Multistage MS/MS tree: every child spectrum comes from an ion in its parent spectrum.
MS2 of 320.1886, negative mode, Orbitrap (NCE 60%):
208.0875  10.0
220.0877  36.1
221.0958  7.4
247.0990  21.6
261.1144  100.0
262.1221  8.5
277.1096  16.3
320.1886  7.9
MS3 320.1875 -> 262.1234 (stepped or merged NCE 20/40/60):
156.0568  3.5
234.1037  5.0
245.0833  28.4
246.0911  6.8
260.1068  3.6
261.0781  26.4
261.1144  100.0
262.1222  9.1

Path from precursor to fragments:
C19H22N5- -(C3H8N)-> C16H14N4-
Question: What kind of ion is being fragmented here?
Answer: [M-H]-
Question: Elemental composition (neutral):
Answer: C19H23N5
Question: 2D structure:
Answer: CC(C)c1cc(NCCN(C)C)n2c(nc3ccccc32)c1C#N
